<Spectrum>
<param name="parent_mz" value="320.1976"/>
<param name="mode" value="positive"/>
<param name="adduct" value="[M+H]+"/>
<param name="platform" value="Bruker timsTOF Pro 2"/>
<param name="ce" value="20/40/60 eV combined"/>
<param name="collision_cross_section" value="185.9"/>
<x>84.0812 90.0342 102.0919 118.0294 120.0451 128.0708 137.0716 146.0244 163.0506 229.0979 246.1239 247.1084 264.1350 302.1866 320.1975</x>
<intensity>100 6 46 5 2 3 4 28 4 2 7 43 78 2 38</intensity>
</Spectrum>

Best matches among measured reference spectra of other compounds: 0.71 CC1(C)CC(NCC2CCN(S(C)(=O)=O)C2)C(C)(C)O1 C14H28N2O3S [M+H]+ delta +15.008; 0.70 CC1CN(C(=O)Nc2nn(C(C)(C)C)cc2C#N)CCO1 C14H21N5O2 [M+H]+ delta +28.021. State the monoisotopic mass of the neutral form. 319.1896. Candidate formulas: C10H25N9OS (+0.1 ppm), C14H26FN3O4 (-1.3 ppm), C17H25N3O3 (+2.3 ppm), C16H30ClNO3 (-3.4 ppm); 17 CHNOPSFCl formulas within 10 ppm. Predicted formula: C17H25N3O3. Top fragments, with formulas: 264.1350 C13H18N3O3+; 247.1084 C13H15N2O3+; 246.1239 C13H16N3O2+; 146.0244 C8H4NO2+; 118.0294 C7H4NO+; 102.0919 C5H12NO+; 90.0342 C6H4N+; 84.0812 C5H10N+. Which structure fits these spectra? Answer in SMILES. CC(C)(C)NC(=O)c1cccc(NC(=O)N2CCCC(O)C2)c1. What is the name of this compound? N-[3-(tert-butylcarbamoyl)phenyl]-3-hydroxypiperidine-1-carboxamide.
